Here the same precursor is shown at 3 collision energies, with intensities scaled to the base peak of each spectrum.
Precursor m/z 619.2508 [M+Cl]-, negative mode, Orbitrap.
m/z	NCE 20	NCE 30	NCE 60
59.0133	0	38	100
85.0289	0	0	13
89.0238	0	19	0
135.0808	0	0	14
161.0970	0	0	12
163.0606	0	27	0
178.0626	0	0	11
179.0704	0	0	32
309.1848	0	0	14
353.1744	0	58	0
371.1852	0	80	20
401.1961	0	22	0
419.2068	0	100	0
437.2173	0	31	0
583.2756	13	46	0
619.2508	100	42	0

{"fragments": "583.2756 C29H43O12-; 437.2173 C23H33O8-; 419.2068 C23H31O7-; 401.1961 C23H29O6-; 179.0704 C10H11O3-; 178.0626 C10H10O3-; 163.0606 C6H11O5-; 161.0970 C11H13O-", "formula": "C29H44O12", "class": "Steroids and steroid derivatives / Steroid lactones", "np_class": "Terpenoids > Steroids", "name": "ouabain", "smiles": "CC1OC(OC2CC(O)C3(CO)C4C(O)CC5(C)C(C6=CC(=O)OC6)CCC5(O)C4CCC3(O)C2)C(O)C(O)C1O", "main_family": "Apocynaceae"}
